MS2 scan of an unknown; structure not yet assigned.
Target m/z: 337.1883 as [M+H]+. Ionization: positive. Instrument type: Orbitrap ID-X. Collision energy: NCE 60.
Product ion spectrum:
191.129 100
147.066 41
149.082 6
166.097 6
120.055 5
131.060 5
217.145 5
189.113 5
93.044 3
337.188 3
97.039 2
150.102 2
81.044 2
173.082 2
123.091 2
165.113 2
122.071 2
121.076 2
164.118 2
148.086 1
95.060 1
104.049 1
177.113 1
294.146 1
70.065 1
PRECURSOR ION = C17H21N8+
FRAGMENTS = 191.129 C10H15N4+, 149.082 C7H9N4+, 147.066 C7H7N4+
FORMULA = C17H20N8
RDBE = 12
GROUPS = aniline nitrogen, nitrile, piperazine, pyrrolidine, pyrimidine
SMILES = N#Cc1nccnc1N1CCN(c2nccc(N3CCCC3)n2)CC1
